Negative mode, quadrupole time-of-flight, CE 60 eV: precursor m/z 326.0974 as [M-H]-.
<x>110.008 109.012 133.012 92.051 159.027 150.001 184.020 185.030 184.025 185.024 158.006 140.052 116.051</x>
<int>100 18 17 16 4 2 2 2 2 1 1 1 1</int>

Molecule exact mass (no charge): 327.1041. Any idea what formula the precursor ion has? C17H16N3O2S-. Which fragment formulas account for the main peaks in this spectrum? 110.008 C5H4NS-; 109.012 C6H5S-. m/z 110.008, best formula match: C5H4NS-. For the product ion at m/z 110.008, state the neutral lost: C12H12N2O2. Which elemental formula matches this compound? C17H17N3O2S. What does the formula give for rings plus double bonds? 11. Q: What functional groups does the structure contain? amide; benzene ring; pyridine. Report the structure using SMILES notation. C=CCNC(=O)CNC(=O)c1cccnc1Sc1ccccc1.
